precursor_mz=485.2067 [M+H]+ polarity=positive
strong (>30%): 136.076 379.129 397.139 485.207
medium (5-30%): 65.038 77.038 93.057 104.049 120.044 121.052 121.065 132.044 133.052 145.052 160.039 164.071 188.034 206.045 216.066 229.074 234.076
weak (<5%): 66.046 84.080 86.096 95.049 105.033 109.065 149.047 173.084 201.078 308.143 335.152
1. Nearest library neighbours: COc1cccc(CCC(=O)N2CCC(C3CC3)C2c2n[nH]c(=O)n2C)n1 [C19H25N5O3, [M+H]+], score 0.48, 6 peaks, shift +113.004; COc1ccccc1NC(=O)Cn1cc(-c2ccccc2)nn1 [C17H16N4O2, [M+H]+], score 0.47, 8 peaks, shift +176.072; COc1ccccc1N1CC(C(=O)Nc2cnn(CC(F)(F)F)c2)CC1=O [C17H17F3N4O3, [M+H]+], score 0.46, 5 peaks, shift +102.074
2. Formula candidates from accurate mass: C17H34ClF4N4O3P (+0.2 ppm), C15H31F3N4O10 (+0.4 ppm), C29H28N2O5 (-0.8 ppm), C18H30ClN10O2P (+3.1 ppm); 140 CHNOPSFCl formulas within 5 ppm
3. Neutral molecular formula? C29H28N2O5
4. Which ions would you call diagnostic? 77.038 = phenyl
5. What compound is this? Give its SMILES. CCOc1ccc2c(c1)c(=O)c(C(=O)c1ccc(CC)cc1)cn2CC(=O)Nc1ccccc1OC
6. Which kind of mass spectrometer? Orbitrap ID-X, MSn scans merged into one pseudo-MS2
7. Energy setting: stepped or merged NCE 20/40/45/60
